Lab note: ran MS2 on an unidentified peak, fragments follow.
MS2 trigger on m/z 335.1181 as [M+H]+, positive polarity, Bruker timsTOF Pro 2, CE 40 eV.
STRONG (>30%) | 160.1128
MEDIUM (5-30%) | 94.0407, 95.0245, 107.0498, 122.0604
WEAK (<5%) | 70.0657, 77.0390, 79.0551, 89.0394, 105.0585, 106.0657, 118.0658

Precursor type [M+H]+; M(neutral) = 335.1181 - 1.0073 = 334.1108 Da.
Of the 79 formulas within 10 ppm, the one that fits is C15H18N4O3S (+2.6 ppm, RDBE 9).
My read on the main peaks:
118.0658 C8H8N+, loss of C7H11N3O3S
95.0245 C4H3N2O+, loss of C11H16N2O2S
94.0407 C4H4N3+, loss of C11H15NO3S
79.0551 C6H7+, loss of C9H12N4O3S
Product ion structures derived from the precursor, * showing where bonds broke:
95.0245 *C(=O)c1cc[nH]n1
79.0551 *c1ccc(*)cc1
Compound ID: N-{[4-(pyrrolidine-1-sulfonyl)phenyl]methyl}-1H-pyrazole-3-carboxamide; molecular formula C15H18N4O3S; SMILES O=C(NCc1ccc(S(=O)(=O)N2CCCC2)cc1)c1cc[nH]n1
